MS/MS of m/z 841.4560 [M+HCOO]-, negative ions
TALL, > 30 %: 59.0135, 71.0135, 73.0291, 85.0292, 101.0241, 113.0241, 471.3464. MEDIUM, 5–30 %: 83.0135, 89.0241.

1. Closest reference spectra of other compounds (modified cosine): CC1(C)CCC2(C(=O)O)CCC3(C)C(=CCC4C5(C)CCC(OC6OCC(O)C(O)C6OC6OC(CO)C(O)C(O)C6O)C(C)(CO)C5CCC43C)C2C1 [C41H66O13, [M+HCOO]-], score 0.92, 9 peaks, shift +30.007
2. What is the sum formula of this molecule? C42H68O14
3. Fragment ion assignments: 471.3464 C30H47O4-; 71.0135 C3H3O2-; 59.0135 C2H3O2-
4. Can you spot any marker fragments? 113.0241 = hexuronic-acid or hexose ring fragment; 59.0135 = acetate or sugar cross-ring ion
5. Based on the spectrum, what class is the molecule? Lipids and lipid-like molecules > Prenol lipids > Terpene glycosides
6. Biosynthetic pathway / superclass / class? Terpenoids; Triterpenoids
7. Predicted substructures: carboxylic acid; alcohol; glycoside
8. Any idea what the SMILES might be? CC1(C)CCC2(C(=O)O)CCC3(C)C(=CCC4C5(C)CCC(OC6OC(CO)C(O)C(O)C6OC6OC(CO)C(O)C(O)C6O)C(C)(CO)C5CCC43C)C2C1
9. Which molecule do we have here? (3beta,5xi,9xi)-3-{[2-O-(beta-D-Glucopyranosyl)-beta-D-glucopyranosyl]oxy}-23-hydroxyolean-12-en-28-oic acid
10. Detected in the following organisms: Hedera taurica, Hedera helix, Hedera colchica
11. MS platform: Orbitrap ID-X
12. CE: NCE 60%
